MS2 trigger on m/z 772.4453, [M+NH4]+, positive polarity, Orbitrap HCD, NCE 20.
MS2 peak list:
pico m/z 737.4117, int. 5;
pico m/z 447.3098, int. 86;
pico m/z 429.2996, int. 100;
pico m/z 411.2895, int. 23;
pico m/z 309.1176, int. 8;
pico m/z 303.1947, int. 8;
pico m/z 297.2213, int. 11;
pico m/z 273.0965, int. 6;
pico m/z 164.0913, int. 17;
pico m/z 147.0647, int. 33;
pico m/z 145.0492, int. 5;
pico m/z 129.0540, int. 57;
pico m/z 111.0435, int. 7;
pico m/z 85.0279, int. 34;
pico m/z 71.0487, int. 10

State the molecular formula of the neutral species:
C39H62O14
Compound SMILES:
CC1CCC2(OC1)OC1CC3C4CC(=O)C5CC(OC6OC(CO)C(O)C(O)C6OC6OC(C)C(O)C(O)C6O)CCC5(C)C4CCC3(C)C1(O)C2C
What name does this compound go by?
25(R)-3
